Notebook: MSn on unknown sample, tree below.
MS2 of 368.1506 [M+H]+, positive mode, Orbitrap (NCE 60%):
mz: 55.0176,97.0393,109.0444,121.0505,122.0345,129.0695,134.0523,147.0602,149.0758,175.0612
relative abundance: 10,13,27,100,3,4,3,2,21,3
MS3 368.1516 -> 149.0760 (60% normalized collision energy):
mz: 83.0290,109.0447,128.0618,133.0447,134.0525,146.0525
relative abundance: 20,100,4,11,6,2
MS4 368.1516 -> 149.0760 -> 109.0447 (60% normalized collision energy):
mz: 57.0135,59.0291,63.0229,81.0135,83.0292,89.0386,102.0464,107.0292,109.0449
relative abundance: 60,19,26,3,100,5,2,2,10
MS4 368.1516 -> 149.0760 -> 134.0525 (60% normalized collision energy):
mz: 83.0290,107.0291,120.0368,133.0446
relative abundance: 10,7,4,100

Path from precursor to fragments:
C19H19FN5O2+ -(C9H9N5O2)-> C10H10F+ -(C3H4)-> C7H6F+
C19H19FN5O2+ -(C9H9N5O2)-> C10H10F+ -(CH3)-> C9H7F+
1. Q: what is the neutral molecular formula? C19H18FN5O2
2. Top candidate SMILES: O=C(CCc1nc(-c2ncccn2)no1)N1CCCC1c1cccc(F)c1
